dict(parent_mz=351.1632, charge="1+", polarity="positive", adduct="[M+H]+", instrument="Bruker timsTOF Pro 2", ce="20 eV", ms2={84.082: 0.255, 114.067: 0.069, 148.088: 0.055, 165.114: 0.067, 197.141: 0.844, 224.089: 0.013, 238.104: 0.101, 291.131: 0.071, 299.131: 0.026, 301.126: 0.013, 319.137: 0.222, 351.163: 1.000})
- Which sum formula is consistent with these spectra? C17H20F2N4O2
- Formula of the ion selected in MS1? C17H21F2N4O2+
- Functional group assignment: amide, methoxy, benzene ring, piperidine, aryl fluoride
- What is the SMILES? COCc1n[nH]c(C2CCCCN2C(=O)Cc2c(F)cccc2F)n1
- Name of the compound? 2-(2,6-difluorophenyl)-1-{2-[3-(methoxymethyl)-1H-1,2,4-triazol-5-yl]piperidin-1-yl}ethan-1-one
